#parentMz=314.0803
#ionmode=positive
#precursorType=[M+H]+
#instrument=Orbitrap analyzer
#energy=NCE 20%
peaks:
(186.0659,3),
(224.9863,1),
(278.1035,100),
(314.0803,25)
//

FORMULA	C15H12ClN5O
FRAGMENTS	278.1035 C15H12N5O+
NEUTRAL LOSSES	ClH (hydrogen chloride) to 278.1035
NAME	N-(2-chloro-3-pyridinyl)-5-methyl-1-(2-pyridinyl)-1H-pyrazole-4-carboxamide
SMILES	Cc1c(C(=O)Nc2cccnc2Cl)cnn1-c1ccccn1
